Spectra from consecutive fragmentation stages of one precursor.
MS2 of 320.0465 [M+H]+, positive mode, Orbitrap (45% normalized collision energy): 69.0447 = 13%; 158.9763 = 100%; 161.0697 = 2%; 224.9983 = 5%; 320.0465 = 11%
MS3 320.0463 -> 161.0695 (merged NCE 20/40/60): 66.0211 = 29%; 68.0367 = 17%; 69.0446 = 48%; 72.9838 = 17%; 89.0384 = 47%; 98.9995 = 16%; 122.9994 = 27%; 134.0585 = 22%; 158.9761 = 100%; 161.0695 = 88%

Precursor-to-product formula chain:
C14H12Cl2N5+ -(C7H5Cl2)-> C7H7N5+
- Determine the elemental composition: C14H11Cl2N5
- Molecular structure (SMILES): n1ccn(-c2cc(NCc3ccc(Cl)cc3Cl)ncn2)c1
